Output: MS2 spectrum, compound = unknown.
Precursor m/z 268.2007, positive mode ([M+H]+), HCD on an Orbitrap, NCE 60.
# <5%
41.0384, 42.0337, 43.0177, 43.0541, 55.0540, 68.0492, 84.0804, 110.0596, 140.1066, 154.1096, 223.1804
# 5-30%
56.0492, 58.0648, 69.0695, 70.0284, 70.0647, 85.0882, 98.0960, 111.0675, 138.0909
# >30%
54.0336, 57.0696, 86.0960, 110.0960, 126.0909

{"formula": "C14H25N3O2", "smiles": "CC(C)C(C)(NCc1nc(C(C)(C)C)co1)C(N)=O"}
